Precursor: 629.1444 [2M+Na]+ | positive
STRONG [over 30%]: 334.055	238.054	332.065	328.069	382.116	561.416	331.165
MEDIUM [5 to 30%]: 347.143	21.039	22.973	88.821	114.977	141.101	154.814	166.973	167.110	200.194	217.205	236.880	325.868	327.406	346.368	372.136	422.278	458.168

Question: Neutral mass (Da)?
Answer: 303.0775
Question: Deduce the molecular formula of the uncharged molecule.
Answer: C15H14ClN3O2
Question: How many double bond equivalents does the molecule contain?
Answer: 10
Question: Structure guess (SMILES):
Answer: Cc1cnc(C(=O)N2CC(C)Oc3c(Cl)cccc32)cn1
Question: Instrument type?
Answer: Bruker timsTOF Pro 2
Question: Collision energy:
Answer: 20/40/60 eV combined
Question: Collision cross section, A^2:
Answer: 248.2
